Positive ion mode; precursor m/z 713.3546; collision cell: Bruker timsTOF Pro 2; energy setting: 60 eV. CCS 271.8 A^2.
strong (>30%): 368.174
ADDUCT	[2M+Na]+
FORMULA	C22H23N3O
PRECURSOR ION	C44H46N6NaO2+
